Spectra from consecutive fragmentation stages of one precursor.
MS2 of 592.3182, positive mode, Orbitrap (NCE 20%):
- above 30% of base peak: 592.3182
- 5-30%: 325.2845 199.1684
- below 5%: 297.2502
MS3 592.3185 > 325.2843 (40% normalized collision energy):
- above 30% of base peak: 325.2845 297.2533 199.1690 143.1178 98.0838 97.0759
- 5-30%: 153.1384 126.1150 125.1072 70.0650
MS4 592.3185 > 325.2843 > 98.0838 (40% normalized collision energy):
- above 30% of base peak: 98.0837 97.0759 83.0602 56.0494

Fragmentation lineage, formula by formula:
C32H45F3N3O2S+ -(C13H8F3NS)-> C19H37N2O2+ -(C14H27O2)-> C5H10N2+
ADDUCT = [M+H]+
FORMULA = C32H44F3N3O2S
NAME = Fluphenazine decanoate
SMILES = CCCCCCCCCC(=O)OCCN1CCN(CCCN2c3ccccc3Sc3ccc(C(F)(F)F)cc32)CC1
